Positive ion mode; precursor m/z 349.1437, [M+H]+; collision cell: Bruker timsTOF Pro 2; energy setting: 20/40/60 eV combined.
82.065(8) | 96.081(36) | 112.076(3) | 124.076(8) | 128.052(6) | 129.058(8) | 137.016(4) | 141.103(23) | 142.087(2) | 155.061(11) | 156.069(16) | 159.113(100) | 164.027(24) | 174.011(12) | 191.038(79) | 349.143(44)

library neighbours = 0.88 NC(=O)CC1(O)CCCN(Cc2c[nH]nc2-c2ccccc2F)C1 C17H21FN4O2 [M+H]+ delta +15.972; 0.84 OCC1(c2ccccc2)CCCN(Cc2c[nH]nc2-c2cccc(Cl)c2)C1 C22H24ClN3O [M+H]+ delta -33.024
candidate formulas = C13H22FN4O4P (+0.4 ppm), C22H20O4 (+0.8 ppm), C17H21ClN4O2 (+3.2 ppm), C16H25ClO6 (+7.1 ppm); 82 CHNOPSFCl formulas within 10 ppm
formula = C17H21ClN4O2
precursor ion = C17H22ClN4O2+
fragments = 191.038 C10H8ClN2+, 174.011 C10H5ClN+, 159.113 C7H15N2O2+, 156.069 C10H8N2+, 141.103 C7H13N2O+, 124.076 C7H10NO+, 96.081 C6H10N+, 82.065 C5H8N+
groups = amide, alcohol, tertiary amine, benzene ring, piperidine, pyrazole, aryl chloride
smiles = NC(=O)CC1(O)CCCN(Cc2c[nH]nc2-c2cccc(Cl)c2)C1
